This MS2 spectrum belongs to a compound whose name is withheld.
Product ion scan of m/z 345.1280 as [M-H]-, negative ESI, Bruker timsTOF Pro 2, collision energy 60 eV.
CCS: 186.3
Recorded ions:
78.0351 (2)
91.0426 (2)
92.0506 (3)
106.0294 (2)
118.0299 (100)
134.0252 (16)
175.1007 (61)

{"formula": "C18H22N2O3S", "smiles": "CN(c1ccccc1)S(=O)(=O)c1ccc(NC(=O)C(C)(C)C)cc1"}
